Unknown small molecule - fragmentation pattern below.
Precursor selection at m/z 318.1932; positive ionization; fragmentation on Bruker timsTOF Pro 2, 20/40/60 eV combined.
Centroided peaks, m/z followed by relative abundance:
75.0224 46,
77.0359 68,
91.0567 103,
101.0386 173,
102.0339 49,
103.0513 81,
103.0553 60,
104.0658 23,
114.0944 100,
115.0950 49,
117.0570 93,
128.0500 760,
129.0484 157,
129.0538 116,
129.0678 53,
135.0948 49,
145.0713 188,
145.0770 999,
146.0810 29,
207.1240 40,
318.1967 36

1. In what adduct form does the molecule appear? [M+H]+
2. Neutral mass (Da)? 317.1852
3. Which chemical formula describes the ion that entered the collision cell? C16H24N5O2+
4. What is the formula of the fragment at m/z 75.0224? C6H3+
5. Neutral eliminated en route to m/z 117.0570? C8H17N4O2
6. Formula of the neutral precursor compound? C16H23N5O2
7. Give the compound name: [(4-methoxyoxan-4-yl)methyl]({1-[4-(1H-1,2,3,4-tetrazol-1-yl)phenyl]ethyl})amine
8. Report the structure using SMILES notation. C1CC(CNC(C)c2ccc(-n3cnnn3)cc2)(OC)CCO1
